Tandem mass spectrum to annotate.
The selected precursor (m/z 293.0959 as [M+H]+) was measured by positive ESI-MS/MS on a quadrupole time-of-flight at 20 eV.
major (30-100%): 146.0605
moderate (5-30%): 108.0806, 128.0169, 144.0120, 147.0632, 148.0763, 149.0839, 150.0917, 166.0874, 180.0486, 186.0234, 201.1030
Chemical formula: C14H16N2O3S. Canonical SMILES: Cc1ccc(NC(=O)CS(=O)Cc2cc(C)on2)cc1.
